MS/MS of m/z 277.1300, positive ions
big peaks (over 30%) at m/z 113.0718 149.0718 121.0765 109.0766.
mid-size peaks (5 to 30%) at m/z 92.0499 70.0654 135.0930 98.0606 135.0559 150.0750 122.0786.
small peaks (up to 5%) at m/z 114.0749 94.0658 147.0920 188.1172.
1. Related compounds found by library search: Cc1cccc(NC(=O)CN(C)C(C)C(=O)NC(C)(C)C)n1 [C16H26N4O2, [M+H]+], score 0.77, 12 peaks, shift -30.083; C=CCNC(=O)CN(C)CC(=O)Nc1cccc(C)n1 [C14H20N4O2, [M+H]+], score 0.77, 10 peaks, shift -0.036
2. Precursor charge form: [M+H-NH3]+
3. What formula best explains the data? C13H19N5O3
4. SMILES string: Cc1cccc(NC(=O)CN(C)C(C)C(=O)NC(N)=O)n1
5. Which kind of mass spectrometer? Bruker timsTOF Pro 2
6. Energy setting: 40 eV
7. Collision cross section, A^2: 161.8
